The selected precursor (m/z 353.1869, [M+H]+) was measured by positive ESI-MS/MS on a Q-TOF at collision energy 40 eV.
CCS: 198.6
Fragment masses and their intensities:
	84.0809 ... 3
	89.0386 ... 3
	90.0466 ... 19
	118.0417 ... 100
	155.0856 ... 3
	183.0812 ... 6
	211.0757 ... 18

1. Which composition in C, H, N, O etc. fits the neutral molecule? C21H24N2O3
2. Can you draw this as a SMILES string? CC(=O)N1CCC(NC(=O)c2ccc(COc3ccccc3)cc2)CC1
